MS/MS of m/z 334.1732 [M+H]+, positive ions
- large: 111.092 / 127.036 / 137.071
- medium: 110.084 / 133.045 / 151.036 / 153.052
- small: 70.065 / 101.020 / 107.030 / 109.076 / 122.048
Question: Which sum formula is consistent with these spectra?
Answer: C18H21F2N3O
Question: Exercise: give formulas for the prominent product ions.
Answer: 153.052 C9H7F2+, 151.036 C9H5F2+, 137.071 C7H9N2O+, 133.045 C9H6F+, 127.036 C7H5F2+, 111.092 C6H11N2+, 110.084 C6H10N2+, 109.076 C6H9N2+
Question: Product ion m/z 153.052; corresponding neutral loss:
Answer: C9H15N3O
Question: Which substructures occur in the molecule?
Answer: amide; benzene ring; pyrazole; aryl fluoride
Question: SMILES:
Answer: Cc1nn(C)c(C)c1C(=O)NCC1(c2c(F)cccc2F)CCC1
Question: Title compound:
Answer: N-{[1-(2,6-difluorophenyl)cyclobutyl]methyl}-1,3,5-trimethyl-1H-pyrazole-4-carboxamide
Question: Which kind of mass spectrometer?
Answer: Bruker timsTOF Pro 2
Question: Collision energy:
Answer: 60 eV
Question: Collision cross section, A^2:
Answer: 179.9
